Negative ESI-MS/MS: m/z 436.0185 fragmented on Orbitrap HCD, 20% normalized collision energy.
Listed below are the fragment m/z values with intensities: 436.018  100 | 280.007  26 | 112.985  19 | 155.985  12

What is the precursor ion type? [M-H]-. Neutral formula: C18H16ClN3O4S2. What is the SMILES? Nc1cc(Cl)c(S(=O)(=O)Nc2ccccc2)cc1S(=O)(=O)Nc1ccccc1.
